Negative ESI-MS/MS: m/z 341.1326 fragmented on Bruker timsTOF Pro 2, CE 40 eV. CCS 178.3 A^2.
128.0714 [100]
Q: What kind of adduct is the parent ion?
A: [M-H]-
Q: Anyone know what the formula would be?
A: C16H20F2N2O4
Q: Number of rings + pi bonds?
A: 7
Q: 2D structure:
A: O=C(O)C1CCCN(C(=O)NCCc2ccccc2OC(F)F)C1
